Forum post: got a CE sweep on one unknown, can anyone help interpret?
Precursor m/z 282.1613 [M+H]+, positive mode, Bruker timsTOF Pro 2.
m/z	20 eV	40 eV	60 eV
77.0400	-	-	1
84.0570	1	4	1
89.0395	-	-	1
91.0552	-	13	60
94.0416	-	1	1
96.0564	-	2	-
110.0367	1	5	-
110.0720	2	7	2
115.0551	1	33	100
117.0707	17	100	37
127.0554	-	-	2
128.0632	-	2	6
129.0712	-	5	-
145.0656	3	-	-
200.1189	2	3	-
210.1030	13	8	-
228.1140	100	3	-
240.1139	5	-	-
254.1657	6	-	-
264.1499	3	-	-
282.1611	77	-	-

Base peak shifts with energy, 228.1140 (C13H14N3O+) first, then 115.0551 (C9H7+) at the top of the ramp.
Major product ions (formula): 228.1140 C13H14N3O+; 210.1030 C13H12N3+; 117.0707 C9H9+; 115.0551 C9H7+; 91.0552 C7H7+
Identify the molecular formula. C17H19N3O
Any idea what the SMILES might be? O=C(Nc1ccnn1CC1CC1)C1(c2ccccc2)CC1
